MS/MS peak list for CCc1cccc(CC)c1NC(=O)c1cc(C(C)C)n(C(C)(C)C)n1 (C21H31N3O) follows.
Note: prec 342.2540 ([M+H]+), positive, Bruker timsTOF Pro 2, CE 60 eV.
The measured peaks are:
strong (>30%): 137.0716 [C7H9N2O+]
medium (5-30%): 94.0534 122.0483
weak (<5%): 121.0894 [C8H11N+] 122.0977 [C8H12N+]
